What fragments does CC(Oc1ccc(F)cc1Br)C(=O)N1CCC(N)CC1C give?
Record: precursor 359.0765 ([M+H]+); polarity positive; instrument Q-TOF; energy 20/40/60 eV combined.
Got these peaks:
peak_list <- data.frame(mz = c(359.077, 216.967, 138.048, 98.098, 342.051, 97.090, 109.046, 82.066),
  h = c(100, 51, 48, 40, 40, 17, 16, 13),
  annotation = c("C15H21BrFN2O2+", "C8H7BrFO+", "C8H7FO+", "C6H12N+", "C15H18BrFNO2+", "C6H11N+", "C7H6F+", "C5H8N+"))
